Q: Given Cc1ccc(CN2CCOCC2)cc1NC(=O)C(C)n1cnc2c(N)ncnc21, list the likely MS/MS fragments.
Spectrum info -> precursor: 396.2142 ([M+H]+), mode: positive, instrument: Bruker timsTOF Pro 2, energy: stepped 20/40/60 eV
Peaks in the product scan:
high: 162.0785 309.1465 396.2149 | mid: 136.0629 145.0520 146.0975 156.0819 174.0919 190.0734 | low: 120.0816 135.0673 291.1356
